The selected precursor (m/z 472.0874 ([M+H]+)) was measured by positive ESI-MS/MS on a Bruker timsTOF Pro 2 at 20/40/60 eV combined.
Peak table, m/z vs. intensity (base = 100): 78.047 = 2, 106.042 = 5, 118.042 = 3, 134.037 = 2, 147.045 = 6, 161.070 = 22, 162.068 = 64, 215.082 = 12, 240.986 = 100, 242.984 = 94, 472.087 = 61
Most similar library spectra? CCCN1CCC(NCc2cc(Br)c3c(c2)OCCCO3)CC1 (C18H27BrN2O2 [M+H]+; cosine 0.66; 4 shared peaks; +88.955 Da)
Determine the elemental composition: C22H22BrN3O4
Precursor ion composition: C22H23BrN3O4+
Annotation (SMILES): Cc1cccc2c(=O)n(CCC(=O)NC(C)c3cc4c(cc3Br)OCCO4)cnc12
Record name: N-[1-(7-bromo-2,3-dihydro-1,4-benzodioxin-6-yl)ethyl]-3-(8-methyl-4-oxo-3,4-dihydroquinazolin-3-yl)propanamide
